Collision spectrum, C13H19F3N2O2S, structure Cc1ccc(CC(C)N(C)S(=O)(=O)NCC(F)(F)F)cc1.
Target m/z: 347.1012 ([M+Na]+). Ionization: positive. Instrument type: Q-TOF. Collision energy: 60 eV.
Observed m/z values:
m=68.0495 h=30 C4H6N+; m=70.0658 h=22 C4H8N+; m=77.0357 h=5; m=77.0407 h=36; m=79.0555 h=15; m=82.0655 h=24; m=84.0832 h=12; m=91.0536 h=100 C7H7+; m=98.9848 h=6; m=103.0542 h=27 C8H7+; m=105.0704 h=46 C8H9+; m=122.0278 h=6 C3H8NO2S+; m=123.0549 h=19; m=135.0284 h=18; m=151.0312 h=6; m=156.0306 h=12
